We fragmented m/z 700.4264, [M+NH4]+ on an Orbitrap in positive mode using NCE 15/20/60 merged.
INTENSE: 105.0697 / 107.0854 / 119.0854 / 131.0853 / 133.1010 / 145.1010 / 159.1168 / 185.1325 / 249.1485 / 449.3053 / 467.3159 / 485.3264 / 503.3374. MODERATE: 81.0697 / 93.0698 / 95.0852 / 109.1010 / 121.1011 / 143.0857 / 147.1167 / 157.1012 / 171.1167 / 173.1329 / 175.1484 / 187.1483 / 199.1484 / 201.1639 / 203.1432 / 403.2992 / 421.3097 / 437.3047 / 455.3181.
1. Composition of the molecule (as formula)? C36H58O12
2. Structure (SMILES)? O=C(OC1OC(CO)C(O)C(O)C1O)C12CCC(C)(C)C(O)C1C1=CCC3C4(C)CC(O)C(O)C(C)(CO)C4C(O)CC3(C)C1(C)CC2
